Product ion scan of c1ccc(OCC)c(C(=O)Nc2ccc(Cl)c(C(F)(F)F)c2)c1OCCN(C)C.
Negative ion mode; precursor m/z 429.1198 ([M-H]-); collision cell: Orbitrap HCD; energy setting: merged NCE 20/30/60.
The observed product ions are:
108.021	35
109.029	6
135.009	7
137.060	52	C8H9O2-
180.103	6	C10H14NO2-
193.998	10	C7H4ClF3N-
219.977	15	C8H2ClF3NO-
329.006	3
330.014	3
358.045	11
401.087	24	C18H17ClF3N2O3-
429.118	100	C20H21ClF3N2O3-
